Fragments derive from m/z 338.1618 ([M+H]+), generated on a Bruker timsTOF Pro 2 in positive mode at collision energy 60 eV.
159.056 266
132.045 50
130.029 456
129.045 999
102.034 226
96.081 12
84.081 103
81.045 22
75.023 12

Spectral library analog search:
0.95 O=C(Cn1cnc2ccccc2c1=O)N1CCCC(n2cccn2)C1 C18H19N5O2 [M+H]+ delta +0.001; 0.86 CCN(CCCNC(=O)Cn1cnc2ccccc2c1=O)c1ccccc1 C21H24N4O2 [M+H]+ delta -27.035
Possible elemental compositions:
C11H24F4N3O2P (+0.9 ppm), C18H19N5O2 (+1.9 ppm), C15H23N5O2S (-8.1 ppm), C16H29Cl2NO2 (-8.9 ppm); 38 CHNOPSFCl formulas within 10 ppm
What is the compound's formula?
C18H19N5O2
The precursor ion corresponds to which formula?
C18H20N5O2+
Exercise: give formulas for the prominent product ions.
159.056 C9H7N2O+; 130.029 C8H4NO+; 129.045 C8H5N2+; 102.034 C7H4N+; 84.081 C5H10N+
Enter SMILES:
n1cccn1CC1CCCN1C(=O)Cn1cnc2ccccc2c1=O
